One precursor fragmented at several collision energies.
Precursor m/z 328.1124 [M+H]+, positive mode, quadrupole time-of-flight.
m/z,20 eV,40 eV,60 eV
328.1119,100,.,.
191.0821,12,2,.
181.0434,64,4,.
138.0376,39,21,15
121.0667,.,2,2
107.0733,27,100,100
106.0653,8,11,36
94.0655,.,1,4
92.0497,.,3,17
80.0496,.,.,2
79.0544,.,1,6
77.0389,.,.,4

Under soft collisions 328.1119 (C17H18N3O2S+) leads; under hard collisions 107.0733 (C7H9N+) leads.
Top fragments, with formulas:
191.0821 C10H11N2O2+; 181.0434 C8H9N2OS+; 138.0376 C7H8NS+; 107.0733 C7H9N+; 106.0653 C7H8N+; 92.0497 C6H6N+
Candidate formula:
C17H17N3O2S
Q: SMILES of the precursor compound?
COc1cccc(Cc2nnc(SCc3cncc(C)c3)o2)c1
